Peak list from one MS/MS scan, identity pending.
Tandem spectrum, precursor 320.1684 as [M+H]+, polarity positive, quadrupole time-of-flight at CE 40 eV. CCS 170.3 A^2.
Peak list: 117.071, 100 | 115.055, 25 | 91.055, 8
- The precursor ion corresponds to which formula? C18H26NO2S+
- Annotate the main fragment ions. 117.071 C9H9+, 115.055 C9H7+, 91.055 C7H7+
- Which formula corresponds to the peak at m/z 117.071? C9H9+
- Do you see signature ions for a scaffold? 91.055 = benzyl/tropylium
- Anyone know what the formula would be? C18H25NO2S
- Groups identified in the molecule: amide, benzene ring, piperidine
- Name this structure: 1-(4-methylpiperidin-1-yl)-2-(3-phenylprop-2-ene-1-sulfinyl)propan-1-one
- Best-matching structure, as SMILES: CC1CCN(C(=O)C(C)S(=O)CC=Cc2ccccc2)CC1
